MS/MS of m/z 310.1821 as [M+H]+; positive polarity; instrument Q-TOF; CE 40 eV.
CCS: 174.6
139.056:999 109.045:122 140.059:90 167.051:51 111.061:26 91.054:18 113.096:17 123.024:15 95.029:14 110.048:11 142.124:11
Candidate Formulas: C17H24FNO3 (+2.6 ppm), C14H29Cl2N3 (+3.1 ppm), C20H23NO2 (+6.3 ppm), C10H27N7S2 (-6.8 ppm); 19 CHNOPSFCl formulas within 10 ppm
Formula: C17H24FNO3
Smiles: COC(=O)C(c1ccc(F)cc1)N(C)CCC1CCOCC1
